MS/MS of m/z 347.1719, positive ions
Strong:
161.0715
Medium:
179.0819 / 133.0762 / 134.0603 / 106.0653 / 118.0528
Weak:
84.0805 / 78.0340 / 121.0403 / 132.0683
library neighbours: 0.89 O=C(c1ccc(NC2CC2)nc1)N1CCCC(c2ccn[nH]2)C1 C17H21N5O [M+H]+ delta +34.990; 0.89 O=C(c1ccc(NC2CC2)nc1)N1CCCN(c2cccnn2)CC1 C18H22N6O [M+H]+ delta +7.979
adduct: [M+H]+
candidate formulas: C16H30Cl2F2O (+1.3 ppm), C17H22N4O4 (+1.5 ppm), C15H24F2N4OS (+2.1 ppm); 54 CHNOPSFCl formulas within 10 ppm
formula: C17H22N4O4
fragments: 179.0819 C9H11N2O2+, 161.0715 C9H9N2O+, 133.0762 C8H9N2+
smiles: O=C(COC(=O)c1ccc(NC2CC2)nc1)NC1CCCCNC1=O
name: [(2-oxoazepan-3-yl)carbamoyl]methyl 6-(cyclopropylamino)pyridine-3-carboxylate
instrument: Bruker timsTOF Pro 2
collision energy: 40 eV
ccs: 190.8
